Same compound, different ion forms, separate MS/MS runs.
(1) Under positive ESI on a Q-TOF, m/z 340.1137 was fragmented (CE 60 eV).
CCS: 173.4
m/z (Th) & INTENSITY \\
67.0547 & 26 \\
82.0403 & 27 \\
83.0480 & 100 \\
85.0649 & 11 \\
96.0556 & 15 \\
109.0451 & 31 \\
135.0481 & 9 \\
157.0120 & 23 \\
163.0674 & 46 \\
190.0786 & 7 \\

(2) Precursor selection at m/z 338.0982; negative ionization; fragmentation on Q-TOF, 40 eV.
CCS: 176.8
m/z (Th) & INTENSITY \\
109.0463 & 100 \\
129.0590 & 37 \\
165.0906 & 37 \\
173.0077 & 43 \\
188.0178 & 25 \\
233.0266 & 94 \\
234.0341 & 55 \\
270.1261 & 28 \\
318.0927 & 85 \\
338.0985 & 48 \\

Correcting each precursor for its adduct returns 339.1064 from 340.1137 as [M+H]+; 339.1055 from 338.0982 as [M-H]-.
FORMULA: C15H18FN3O3S
FRAGMENTS: from the [M-H]- precursor, 318.0927 C15H16N3O3S-, 234.0341 C10H8N3O2S-, 173.0077 C7H6FO2S-, 109.0463 C7H6F-
SMILES: c1(NS(=O)(=O)c2ccc(C)cc2F)ccnn1C1CCCOC1
